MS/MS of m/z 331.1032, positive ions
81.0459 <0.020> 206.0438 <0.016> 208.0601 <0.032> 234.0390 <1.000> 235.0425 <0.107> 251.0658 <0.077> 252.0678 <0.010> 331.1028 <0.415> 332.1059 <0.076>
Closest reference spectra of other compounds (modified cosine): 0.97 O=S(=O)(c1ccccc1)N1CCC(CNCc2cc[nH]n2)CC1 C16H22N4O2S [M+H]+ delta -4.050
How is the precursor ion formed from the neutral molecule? [M+H]+
Molecular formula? C16H15FN4OS
Interpreted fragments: 251.0658 C12H12FN2OS+, 234.0390 C12H9FNOS+, 208.0601 C11H11FNS+
Compound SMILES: Cc1nc(Cc2ccc(F)cc2)sc1C(=O)NCc1cc[nH]n1
Name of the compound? 2-[(4-fluorophenyl)methyl]-4-methyl-N-[(1H-pyrazol-3-yl)methyl]-1,3-thiazole-5-carboxamide
Instrument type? Bruker timsTOF Pro 2
Collision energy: 20 eV
Collision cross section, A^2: 182.8
